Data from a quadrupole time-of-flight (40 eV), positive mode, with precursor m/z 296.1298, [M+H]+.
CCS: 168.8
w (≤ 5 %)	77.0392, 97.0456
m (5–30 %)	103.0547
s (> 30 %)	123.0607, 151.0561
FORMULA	C15H18FNO4
SMILES	Cc1cc(C(=O)N2CCC(O)(C(=O)O)CC2)cc(C)c1F
NAME	1-(4-fluoro-3,5-dimethylbenzoyl)-4-hydroxypiperidine-4-carboxylic acid
